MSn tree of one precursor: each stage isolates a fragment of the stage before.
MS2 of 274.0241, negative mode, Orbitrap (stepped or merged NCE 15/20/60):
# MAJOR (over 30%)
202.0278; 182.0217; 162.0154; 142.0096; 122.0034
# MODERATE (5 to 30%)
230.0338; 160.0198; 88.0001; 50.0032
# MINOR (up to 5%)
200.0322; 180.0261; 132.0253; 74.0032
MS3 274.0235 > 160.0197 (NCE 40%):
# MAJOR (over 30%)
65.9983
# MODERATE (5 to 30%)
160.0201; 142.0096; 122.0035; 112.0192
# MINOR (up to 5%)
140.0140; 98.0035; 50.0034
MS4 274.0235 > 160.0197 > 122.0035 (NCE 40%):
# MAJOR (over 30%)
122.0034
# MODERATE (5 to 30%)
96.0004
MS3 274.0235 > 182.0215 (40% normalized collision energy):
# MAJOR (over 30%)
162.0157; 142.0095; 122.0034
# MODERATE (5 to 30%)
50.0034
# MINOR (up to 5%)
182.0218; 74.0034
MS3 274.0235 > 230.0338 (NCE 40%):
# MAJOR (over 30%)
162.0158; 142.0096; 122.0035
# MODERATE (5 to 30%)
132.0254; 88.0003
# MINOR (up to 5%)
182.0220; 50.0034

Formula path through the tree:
C10H4F4N3O2- -(CO2)-> C9H4F4N3-
ADDUCT: [M-H]-
FORMULA: C10H5F4N3O2
SMILES: O=C(O)c1nnn(-c2cccc(F)c2)c1C(F)(F)F
